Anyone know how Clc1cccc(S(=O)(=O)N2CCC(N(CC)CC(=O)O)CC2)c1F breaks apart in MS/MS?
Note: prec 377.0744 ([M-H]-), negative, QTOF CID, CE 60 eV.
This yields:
63.9628 / 6 O2S-, 77.9652 / 15 NO2S-, 111.0015 / 8
128.9916 / 100 C6H3ClF-, 174.9620 / 11, 174.9670 / 4 C6H3ClFNS-
187.9572 / 10 C6H3ClNO2S-, 192.9520 / 7, 207.9630 / 9
CCS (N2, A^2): 179.4
